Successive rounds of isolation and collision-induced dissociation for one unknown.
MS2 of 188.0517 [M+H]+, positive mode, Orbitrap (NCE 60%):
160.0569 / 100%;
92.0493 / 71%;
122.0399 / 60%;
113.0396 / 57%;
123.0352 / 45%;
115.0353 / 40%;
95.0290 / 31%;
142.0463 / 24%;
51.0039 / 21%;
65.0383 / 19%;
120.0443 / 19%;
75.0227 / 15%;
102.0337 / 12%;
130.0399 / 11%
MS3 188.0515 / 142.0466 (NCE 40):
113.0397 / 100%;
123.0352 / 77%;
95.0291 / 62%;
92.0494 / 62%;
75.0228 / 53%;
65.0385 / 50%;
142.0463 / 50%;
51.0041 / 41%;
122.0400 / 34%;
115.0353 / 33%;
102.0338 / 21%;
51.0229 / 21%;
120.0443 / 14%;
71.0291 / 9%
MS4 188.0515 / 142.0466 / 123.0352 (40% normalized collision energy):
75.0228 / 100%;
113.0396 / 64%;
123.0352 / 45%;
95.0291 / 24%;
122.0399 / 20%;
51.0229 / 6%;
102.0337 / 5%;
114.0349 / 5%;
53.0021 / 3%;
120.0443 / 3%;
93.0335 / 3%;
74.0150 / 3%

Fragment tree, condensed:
C8H8F2NO2+, minus CH2O2 gives C7H6F2N+
Best-fit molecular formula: C8H7F2NO2. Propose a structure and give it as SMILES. Cc1cc(C(=O)O)ncc1C(F)F.
